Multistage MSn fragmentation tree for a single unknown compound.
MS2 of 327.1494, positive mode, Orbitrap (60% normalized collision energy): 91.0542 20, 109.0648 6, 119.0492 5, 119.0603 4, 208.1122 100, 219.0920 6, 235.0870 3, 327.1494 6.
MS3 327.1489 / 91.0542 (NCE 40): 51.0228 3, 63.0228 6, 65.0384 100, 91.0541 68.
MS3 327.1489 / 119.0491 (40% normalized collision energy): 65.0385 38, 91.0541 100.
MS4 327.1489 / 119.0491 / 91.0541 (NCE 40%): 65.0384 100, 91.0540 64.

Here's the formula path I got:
C22H19N2O+, minus C15H12N2O gives C7H7+
adduct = [M+H]+
formula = C22H18N2O
name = 2-(2-methylphenyl)-3-(3-methylphenyl)-4(3H)-quinazolinone
smiles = Cc1cccc(-n2c(-c3ccccc3C)nc3ccccc3c2=O)c1
